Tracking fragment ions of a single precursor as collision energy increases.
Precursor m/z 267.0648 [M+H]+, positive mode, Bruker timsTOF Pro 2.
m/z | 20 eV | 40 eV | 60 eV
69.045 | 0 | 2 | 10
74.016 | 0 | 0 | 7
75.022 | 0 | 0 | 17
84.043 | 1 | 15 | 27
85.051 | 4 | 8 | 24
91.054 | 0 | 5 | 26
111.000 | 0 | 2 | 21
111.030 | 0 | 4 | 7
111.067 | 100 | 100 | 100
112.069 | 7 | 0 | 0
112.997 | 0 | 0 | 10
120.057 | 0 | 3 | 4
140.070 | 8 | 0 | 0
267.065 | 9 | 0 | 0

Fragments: 111.067 C4H7N4+, 111.000 C6H4Cl+, 91.054 C7H7+, 85.051 C2H5N4+, 75.022 C6H3+
Formula: C11H11ClN4O2
Smiles: CC(Oc1ccccc1Cl)C(=O)Nc1nnc[nH]1
